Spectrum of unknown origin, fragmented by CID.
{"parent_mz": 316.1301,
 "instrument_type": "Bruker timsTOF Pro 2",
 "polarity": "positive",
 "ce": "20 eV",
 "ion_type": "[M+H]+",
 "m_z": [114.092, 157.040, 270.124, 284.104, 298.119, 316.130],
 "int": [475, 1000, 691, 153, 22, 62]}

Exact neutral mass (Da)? 315.1219. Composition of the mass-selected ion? C16H18N3O4+. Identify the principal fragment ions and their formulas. 284.104 C15H14N3O3+, 270.124 C15H16N3O2+, 157.040 C9H5N2O+, 114.092 C6H12NO+. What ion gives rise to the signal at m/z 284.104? C15H14N3O3+. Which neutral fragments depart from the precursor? CH4O (methanol) to 284.104; CH2O2 (formic acid (or H2O + CO)) to 270.124. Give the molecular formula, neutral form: C16H17N3O4. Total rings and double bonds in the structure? 10. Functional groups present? carboxylic acid; amide; methoxy; benzene ring; pyrrolidine. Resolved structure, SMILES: COCC1(C(=O)O)CCCN1C(=O)c1cccc2nccnc12. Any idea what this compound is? 2-(methoxymethyl)-1-(quinoxaline-5-carbonyl)pyrrolidine-2-carboxylic acid.
